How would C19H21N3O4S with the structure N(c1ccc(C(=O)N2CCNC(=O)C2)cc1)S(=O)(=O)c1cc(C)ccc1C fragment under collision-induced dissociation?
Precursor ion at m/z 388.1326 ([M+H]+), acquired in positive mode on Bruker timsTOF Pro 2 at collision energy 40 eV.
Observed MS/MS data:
+++ [over 30%] | 288.0694 [C15H14NO3S+]
++ [5 to 30%] | 105.0701 [C8H9+], 119.0370 [C7H5NO+], 162.0797 [C9H10N2O+], 181.9906 [C7H4NO3S+], 290.0679
+ [up to 5%] | 169.0324 [C8H9O2S+], 331.1095 [C17H19N2O3S+]
Collision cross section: 199.5
